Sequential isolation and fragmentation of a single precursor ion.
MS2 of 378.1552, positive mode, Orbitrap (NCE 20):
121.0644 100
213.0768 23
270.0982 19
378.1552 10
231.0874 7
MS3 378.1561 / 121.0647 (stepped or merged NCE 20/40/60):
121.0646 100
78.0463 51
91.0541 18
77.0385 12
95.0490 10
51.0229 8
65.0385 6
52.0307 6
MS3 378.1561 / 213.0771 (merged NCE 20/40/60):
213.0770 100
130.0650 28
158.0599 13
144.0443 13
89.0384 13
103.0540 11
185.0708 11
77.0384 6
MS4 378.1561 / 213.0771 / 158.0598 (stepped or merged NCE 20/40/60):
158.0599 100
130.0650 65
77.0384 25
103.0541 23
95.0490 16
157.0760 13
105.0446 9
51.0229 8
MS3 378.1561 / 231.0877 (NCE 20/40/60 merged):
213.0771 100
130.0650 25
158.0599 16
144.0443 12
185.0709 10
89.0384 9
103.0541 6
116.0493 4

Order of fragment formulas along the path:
C20H20N5O3+, minus C12H11N5O2 gives C8H9O+
ADDUCT: [M+H]+
FORMULA: C20H19N5O3
SMILES: COc1ccc(Cn2c(=O)n(C)c(=O)c3c(Nc4ccccc4)[nH]nc32)cc1
